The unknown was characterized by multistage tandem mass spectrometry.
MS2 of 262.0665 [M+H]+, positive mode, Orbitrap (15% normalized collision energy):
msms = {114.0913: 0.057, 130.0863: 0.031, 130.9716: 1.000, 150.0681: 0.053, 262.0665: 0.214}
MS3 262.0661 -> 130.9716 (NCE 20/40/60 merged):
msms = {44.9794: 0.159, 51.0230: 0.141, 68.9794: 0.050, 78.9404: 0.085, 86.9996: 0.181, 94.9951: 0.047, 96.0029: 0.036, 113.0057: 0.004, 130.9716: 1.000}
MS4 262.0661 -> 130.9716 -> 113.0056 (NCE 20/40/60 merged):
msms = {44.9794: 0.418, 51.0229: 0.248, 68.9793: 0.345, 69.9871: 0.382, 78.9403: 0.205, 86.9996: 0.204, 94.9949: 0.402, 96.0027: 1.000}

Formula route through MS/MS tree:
C11H17ClNO2S+ -(C6H13NO2)-> C5H4ClS+
{"formula": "C11H16ClNO2S", "smiles": "C(c1ccc(Cl)s1)N(CC)CCCC(=O)O"}
